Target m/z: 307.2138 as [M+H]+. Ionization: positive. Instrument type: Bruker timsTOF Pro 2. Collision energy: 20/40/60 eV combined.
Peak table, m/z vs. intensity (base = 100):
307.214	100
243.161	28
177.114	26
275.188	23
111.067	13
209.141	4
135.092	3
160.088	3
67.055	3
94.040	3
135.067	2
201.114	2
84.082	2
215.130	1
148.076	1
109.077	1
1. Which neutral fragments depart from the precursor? CH4O (methanol) to 275.188
2. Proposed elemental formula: C16H26N4O2
3. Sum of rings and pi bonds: 6
4. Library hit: N4-[(1RS&,2RS&)-2-methoxycyclopentyl]-N2-[(1RS,2RS)-2-methoxycyclopentyl]pyrimidine-2,4-diamine
5. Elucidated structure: C1(Nc2nccc(NC3CCCC3OC)n2)CCCC1OC
